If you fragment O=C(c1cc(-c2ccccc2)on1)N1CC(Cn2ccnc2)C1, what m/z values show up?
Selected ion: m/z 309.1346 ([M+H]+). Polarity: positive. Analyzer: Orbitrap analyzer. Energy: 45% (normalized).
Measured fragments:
69.0446 218
81.0446 319
105.0333 957
107.0603 144
109.0759 318
121.0759 132
164.0819 446
190.0499 999
